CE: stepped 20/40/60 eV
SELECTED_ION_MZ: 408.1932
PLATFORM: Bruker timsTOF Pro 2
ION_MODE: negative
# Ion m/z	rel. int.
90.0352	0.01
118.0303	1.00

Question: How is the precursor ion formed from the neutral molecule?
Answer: [M-H]-
Question: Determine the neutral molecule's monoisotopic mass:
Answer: 409.2002
Question: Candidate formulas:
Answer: C17H32ClF4NO3 (-0.5 ppm), C23H27N3O4 (+0.8 ppm), C26H29ClFN (+7.9 ppm), C20H37ClFNS2 (-8.6 ppm), C13H31N9O2S2 (-9.1 ppm); 88 CHNOPSFCl formulas within 10 ppm
Question: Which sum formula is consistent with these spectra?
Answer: C23H27N3O4
Question: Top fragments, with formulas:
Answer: 118.0303 C7H4NO-
Question: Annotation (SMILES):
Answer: N#Cc1cccc(OCc2ccoc2C(=O)NCC2(N3CCOCC3)CCCC2)c1
